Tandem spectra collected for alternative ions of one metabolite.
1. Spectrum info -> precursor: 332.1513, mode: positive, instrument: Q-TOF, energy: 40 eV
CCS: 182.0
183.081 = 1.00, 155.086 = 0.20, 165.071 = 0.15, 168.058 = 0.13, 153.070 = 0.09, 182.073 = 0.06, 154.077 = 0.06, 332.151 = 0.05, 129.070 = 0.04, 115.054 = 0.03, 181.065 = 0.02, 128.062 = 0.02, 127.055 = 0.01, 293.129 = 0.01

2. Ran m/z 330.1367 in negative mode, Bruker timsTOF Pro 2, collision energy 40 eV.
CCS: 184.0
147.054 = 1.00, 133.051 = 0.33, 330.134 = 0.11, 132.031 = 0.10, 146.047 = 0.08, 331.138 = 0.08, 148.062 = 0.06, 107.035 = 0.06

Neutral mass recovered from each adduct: 331.1440 from 332.1513 as [M+H]+; 331.1440 from 330.1367 as [M-H]-.
What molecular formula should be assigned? C19H17N5O. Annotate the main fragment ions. from the [M+H]+ precursor, 183.081 C13H11O+, 165.071 C13H9+, 155.086 C12H11+, 154.077 C12H10+, 153.070 C12H9+. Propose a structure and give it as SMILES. c1c(CNc2cc(C)nc3ncnn23)cccc1Oc1ccccc1.
